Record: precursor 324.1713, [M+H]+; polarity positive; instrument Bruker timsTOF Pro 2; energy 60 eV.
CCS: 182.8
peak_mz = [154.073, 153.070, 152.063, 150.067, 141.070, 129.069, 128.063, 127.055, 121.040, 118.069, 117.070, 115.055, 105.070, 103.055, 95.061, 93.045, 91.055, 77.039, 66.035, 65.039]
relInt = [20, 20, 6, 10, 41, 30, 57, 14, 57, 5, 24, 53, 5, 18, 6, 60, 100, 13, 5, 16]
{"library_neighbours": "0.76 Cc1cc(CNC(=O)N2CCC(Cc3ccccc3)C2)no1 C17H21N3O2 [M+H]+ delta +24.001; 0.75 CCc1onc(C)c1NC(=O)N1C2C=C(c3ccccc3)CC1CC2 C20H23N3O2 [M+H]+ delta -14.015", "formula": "C19H21N3O2", "smiles": "Cc1ccc(C(=O)N2CC(c3ccccc3)C3COCCC32)nn1"}
